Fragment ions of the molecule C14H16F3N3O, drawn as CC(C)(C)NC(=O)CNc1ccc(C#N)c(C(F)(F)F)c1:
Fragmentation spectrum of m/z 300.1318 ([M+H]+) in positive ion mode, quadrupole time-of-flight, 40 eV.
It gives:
152.028 63; 179.042 142 C9H5F2N2+; 199.049 1000 C9H6F3N2+; 200.045 41
CCS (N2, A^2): 172.4
